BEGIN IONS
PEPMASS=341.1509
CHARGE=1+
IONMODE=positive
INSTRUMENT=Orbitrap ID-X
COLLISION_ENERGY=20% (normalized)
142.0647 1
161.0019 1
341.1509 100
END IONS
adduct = [M+H]+
formula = C20H16N6
groups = benzene ring; pyridine; imidazole; pyrazole
name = NVP-BVU972
smiles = c1cc2ncccc2cc1Cc1cnc2ccc(-c3cnn(C)c3)nn12
